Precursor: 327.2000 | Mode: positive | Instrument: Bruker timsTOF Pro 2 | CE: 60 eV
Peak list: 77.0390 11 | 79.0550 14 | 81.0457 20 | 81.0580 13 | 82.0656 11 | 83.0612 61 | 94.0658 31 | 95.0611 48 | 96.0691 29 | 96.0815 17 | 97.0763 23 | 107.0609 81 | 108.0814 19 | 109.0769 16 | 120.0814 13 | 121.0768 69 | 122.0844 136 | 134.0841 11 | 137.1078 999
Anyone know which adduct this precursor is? [M+H]+
Molecular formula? C16H24F2N4O
Q: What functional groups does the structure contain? urea; imidazole
Report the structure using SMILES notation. Cn1ccnc1C1N(C(=O)NC2CCC(F)(F)CC2)CC1(C)C
